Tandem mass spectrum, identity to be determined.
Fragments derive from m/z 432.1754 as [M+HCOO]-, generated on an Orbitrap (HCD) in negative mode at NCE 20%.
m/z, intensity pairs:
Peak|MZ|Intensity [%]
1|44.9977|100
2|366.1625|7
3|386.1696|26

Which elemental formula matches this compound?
C18H24F3N3O3
In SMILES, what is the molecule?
O=C(NC1CCN(C(=O)c2ccoc2)CC1)C1CCCN(CC(F)(F)F)C1
